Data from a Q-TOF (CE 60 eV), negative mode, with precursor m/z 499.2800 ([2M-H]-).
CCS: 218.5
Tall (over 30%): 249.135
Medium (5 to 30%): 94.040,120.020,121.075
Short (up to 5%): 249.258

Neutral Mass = 250.1430
Formula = C12H18N4O2
Name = 2,2,3-trimethyl-N-(pyridazin-4-yl)morpholine-4-carboxamide
Smiles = CC1N(C(=O)Nc2ccnnc2)CCOC1(C)C
